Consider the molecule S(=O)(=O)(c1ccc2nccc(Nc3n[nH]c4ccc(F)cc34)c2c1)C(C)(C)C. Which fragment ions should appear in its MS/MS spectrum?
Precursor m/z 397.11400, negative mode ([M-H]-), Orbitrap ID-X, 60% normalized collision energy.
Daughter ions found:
**>30%** 120.02503 [C7H3FN-] 275.07290 [C16H8FN4-] 276.08043 291.06755
**5-30%** 277.08830 [C16H10FN4-] 280.07538 290.05969
**<5%** 262.06494
